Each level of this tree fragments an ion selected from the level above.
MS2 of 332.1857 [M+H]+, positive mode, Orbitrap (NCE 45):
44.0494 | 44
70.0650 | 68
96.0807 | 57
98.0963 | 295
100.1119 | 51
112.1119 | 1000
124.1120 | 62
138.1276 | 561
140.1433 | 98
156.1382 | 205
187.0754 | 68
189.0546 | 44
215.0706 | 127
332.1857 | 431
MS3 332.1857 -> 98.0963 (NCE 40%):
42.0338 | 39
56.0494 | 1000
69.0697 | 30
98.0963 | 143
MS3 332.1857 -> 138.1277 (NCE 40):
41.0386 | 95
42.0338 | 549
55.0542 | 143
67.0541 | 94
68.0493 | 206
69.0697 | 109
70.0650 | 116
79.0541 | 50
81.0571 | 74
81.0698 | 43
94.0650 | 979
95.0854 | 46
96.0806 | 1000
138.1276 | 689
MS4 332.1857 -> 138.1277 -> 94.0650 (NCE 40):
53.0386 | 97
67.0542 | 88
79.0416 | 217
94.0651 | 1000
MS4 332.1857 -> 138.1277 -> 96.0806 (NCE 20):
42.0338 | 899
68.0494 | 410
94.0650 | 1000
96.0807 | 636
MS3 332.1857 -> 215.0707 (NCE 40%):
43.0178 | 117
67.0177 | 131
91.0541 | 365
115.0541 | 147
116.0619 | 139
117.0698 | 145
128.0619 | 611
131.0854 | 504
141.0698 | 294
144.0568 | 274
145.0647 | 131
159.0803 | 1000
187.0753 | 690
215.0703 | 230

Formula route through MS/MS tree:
C19H26NO4+ -(C13H14O4)-> C6H12N+
C19H26NO4+ -(C10H10O4)-> C9H16N+ -(C3H8)-> C6H8N+
C19H26NO4+ -(C10H10O4)-> C9H16N+ -(C3H6)-> C6H10N+
C19H26NO4+ -(C6H15NO)-> C13H11O3+
Write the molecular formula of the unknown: C19H25NO4. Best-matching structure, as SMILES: Cc1cc(=O)oc2cc(OCC(O)CN3CCC(C)CC3)ccc12. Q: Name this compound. 7-[2-hydroxy-3-(4-methyl-1-piperidinyl)propoxy]-4-methyl-2H-chromen-2-one.
